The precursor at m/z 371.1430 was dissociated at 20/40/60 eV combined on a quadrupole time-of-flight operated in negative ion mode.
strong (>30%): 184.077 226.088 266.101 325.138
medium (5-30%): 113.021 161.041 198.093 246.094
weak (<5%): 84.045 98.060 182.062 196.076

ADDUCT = [M+HCOO]-
FORMULA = C16H20F2N2O3
SMILES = C(C(N)=O)C1(O)CCCN(C(=O)CCc2cccc(F)c2F)C1
